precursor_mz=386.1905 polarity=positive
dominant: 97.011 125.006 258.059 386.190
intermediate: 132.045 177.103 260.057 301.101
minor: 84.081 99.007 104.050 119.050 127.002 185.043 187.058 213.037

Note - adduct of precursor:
[M+H]+
Give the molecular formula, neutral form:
C21H27N3O2S
Groups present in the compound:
amide; tertiary amine; benzene ring; piperidine; thiophene
Write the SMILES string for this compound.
c1ccc(C(=O)NCC)cc1CNC(=O)c1ccc(CN2CCCCC2)s1
Instrument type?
Bruker timsTOF Pro 2
Energy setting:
stepped 20/40/60 eV
CCS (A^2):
188.2
